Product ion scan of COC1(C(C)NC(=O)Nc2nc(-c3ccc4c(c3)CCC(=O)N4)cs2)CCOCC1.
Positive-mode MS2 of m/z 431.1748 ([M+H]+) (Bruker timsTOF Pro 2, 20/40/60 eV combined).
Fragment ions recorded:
111.0806:147[C7H11O+] 128.1075:294[C7H14NO+] 160.0764:36 160.1338:148[C8H18NO2+] 162.0378:49 204.0515:77 219.0593:36 230.0391:91[C11H8N3OS+] 246.0700:604[C12H12N3OS+] 248.0675:43 272.0493:999 274.0471:72 289.0757:163 399.1491:299[C20H23N4O3S+] 401.1483:29 431.1746:102[C21H27N4O4S+]
CCS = 212.2
